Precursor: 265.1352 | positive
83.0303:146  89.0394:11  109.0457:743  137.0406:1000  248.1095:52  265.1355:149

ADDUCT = [M+H]+
FORMULA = C14H17FN2O2
FRAGMENTS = 248.1095 C14H15FNO2+; 137.0406 C8H6FO+; 109.0457 C7H6F+
DIAGNOSTIC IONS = 109.0457 = fluorobenzyl
SMILES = Cc1ccc(F)cc1C(=O)N1CC(C)C(C(N)=O)C1
INSTRUMENT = Bruker timsTOF Pro 2
COLLISION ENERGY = 20/40/60 eV combined
CCS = 157.3
